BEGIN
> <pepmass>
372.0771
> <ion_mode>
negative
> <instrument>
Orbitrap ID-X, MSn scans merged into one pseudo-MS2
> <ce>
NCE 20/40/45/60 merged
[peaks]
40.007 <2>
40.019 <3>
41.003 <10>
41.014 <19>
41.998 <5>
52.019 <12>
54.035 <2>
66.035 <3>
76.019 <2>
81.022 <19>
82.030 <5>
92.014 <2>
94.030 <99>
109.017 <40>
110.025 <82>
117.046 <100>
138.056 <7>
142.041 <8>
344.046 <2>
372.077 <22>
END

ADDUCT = [M-H]-
FORMULA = C16H15N5O4S
SMILES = CCOc1ncccc1S(=O)(=O)NC(=O)c1ccc(-n2cnnc2)cc1
